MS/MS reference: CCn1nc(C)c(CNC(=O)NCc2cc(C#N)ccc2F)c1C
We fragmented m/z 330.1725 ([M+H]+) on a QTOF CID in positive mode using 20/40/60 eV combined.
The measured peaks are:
ProductMz,Height
70.065,0.22
97.076,0.09
109.076,0.59
113.108,0.35
125.108,0.31
137.108,1.00
180.113,0.36
330.173,0.78
CCS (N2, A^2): 169.4
